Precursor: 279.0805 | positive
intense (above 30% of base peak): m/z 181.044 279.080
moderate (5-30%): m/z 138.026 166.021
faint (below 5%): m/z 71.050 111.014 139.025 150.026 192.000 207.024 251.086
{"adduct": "[M+H]+", "candidate_formulas": "C7H13F3N2O6 (+2.3 ppm), C13H14N2O3S (+2.6 ppm), C10H12F6O2 (-3.3 ppm), C7H15N6O2PS (+6.3 ppm); 42 CHNOPSFCl formulas within 10 ppm", "formula": "C13H14N2O3S", "fragments": "207.024 C9H7N2O2S+, 181.044 C8H9N2OS+, 166.021 C7H6N2OS+, 138.026 C6H6N2S+, 71.050 C4H7O+", "smiles": "COc1ccc2nc(NC(=O)C3CCCO3)sc2c1", "instrument": "Bruker timsTOF Pro 2", "collision_energy": "20/40/60 eV combined", "ccs": "161.9"}
